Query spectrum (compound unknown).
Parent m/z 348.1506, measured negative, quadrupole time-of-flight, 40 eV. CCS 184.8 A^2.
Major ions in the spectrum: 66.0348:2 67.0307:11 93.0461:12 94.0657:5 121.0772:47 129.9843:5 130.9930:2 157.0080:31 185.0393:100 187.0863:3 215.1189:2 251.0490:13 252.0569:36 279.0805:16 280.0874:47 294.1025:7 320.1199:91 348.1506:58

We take [M-H]-, so the intact neutral weighs 348.1506 + 1.0073 = 349.1579 Da.
Of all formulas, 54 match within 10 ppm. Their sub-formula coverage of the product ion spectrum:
C16H20F5N3 +0.4 ppm, 92%
C16H23N5O2S +1.8 ppm, 100%
C11H24ClN9S +4.3 ppm, 97%
C15H25ClF5N -4.8 ppm, 91%
C13H21F2N5O4 +4.9 ppm, 93%
Anyone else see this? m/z 130.9930 fits C3H3N2O2S- from C16H23N5O2S but nothing from C11H24ClN9S.
Assigned: C16H23N5O2S; ppm error +1.8; rings + double bonds 8.
Taking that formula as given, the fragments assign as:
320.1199 C14H18N5O2S-, loss of ethylene (C2H4)
280.0874 C11H14N5O2S-, loss of C5H8
252.0569 C9H10N5O2S-, loss of C7H12
185.0393 C7H9N2O2S-, loss of C9H13N3
121.0772 C7H9N2-, loss of C9H13N3O2S
Fragmentation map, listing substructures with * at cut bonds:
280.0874 *n1ncc(NS(=O)(=O)c2ccnn2C2CCC2)c1C
185.0393 *S(=O)(=O)c1ccnn1C1CCC1
121.0772 *c1ccnn1C1CCC1
Verdict: Cc1c(NS(=O)(=O)c2ccnn2C2CCC2)cnn1C1CCCC1 (formula C16H23N5O2S).
